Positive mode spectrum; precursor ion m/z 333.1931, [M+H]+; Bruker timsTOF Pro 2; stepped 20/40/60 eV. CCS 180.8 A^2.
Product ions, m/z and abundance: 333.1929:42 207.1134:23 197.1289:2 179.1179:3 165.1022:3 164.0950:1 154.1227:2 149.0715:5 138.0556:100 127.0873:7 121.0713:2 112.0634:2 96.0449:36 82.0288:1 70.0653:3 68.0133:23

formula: C17H24N4O3
groups: amide, methoxy, pyrrolidine, pyrazole
smiles: CCc1noc(C)c1C(=O)N1CCCC1c1c(C)nn(C)c1OC
name: 3-ethyl-4-[2-(5-methoxy-1,3-dimethyl-1H-pyrazol-4-yl)pyrrolidine-1-carbonyl]-5-methyl-1,2-oxazole
